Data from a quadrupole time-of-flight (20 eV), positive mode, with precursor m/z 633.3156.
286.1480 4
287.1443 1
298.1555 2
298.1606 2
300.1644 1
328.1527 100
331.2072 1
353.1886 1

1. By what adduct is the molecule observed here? [2M+Na]+
2. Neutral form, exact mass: 305.1627
3. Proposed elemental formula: C17H23NO4
4. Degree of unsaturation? 7
